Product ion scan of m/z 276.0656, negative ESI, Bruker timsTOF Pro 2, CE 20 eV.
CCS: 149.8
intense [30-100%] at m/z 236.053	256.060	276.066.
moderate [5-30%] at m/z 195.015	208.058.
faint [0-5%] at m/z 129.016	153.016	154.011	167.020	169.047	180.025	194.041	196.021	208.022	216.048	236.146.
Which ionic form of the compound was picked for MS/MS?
[M-H]-
Best-fit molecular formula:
C12H11F4NO2
Proposed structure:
O=C(c1c(O)cc(F)cc1F)N(CC(F)F)C1CC1
